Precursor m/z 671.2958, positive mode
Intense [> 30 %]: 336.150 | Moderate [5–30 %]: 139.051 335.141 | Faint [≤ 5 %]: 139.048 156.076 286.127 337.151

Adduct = [2M+H]+
Neutral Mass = 335.1445
Formula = C17H19F2N3O2
Precursor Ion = C34H39F4N6O4+
Fragments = 156.076 C6H10N3O2+
Smiles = COc1cc(C(=O)NCC2(c3c(F)cccc3F)CCC2)nn1C
Instrument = Bruker timsTOF Pro 2
Collision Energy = 40 eV
Ccs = 243.5
